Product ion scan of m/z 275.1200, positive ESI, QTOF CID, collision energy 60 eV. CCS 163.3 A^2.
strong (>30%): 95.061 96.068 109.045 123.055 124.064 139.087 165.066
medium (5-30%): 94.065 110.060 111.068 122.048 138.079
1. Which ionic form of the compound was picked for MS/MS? [M+H]+
2. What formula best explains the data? C15H15FN2O2
3. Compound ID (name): N-(1,4-dimethyl-6-oxo-1,6-dihydropyridin-3-yl)-2-(3-fluorophenyl)acetamide
4. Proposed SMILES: Cc1cc(=O)n(C)cc1NC(=O)Cc1cccc(F)c1
